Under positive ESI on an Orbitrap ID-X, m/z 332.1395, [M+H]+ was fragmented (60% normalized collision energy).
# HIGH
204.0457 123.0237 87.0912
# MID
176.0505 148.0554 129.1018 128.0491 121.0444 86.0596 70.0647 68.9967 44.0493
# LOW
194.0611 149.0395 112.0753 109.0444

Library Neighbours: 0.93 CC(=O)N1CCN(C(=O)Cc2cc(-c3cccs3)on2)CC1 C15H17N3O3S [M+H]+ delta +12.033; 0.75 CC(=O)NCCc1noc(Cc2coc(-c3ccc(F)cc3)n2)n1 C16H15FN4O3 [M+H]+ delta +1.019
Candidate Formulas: C11H19FN7O2P (+0.1 ppm), C13H17N9S (-1.6 ppm), C15H20F3N3S (-2.4 ppm), C17H18FN3O3 (-3.0 ppm), C18H22NO3P (-4.5 ppm); 27 CHNOPSFCl formulas within 5 ppm
Formula: C17H18FN3O3
Precursor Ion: C17H19FN3O3+
Fragments: 204.0457 C11H7FNO2+, 148.0554 C9H7FN+, 87.0912 C4H11N2+
Diagnostic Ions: 109.0444 = fluorobenzyl
Groups: amide, benzene ring, piperazine, aryl fluoride
Smiles: CC(=O)N1CCN(C(=O)Cc2cc(-c3ccc(F)cc3)on2)CC1
